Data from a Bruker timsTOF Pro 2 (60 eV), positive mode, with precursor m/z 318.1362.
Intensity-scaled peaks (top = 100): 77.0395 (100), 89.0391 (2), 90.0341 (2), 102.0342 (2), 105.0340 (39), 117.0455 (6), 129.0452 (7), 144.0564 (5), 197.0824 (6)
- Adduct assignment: [M+H]+
- MolecularFormula: C18H15N5O
- Give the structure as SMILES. N(C(=O)c1ccccc1)C(C)c1nc2c3ccccc3ncn2n1
